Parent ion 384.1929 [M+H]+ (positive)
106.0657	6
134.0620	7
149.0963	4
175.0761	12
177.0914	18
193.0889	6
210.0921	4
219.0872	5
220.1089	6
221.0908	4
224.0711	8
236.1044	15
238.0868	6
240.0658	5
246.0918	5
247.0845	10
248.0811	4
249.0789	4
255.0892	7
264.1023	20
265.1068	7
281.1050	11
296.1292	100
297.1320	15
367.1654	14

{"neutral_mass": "383.1845", "formula": "C21H25N3O4", "fragments": "367.1654 C21H23N2O4+; 296.1292 C18H18NO3+; 264.1023 C17H14NO2+; 177.0914 C11H13O2+; 175.0761 C11H11O2+", "rdbe": "11", "smiles": "c1(OC)cc(CNc2cccc(C(=O)N(C)CC(N)=O)c2)c2c(c1)CC(C)O2", "instrument": "Bruker timsTOF Pro 2", "collision_energy": "stepped 20/40/60 eV", "ccs": "193.1"}
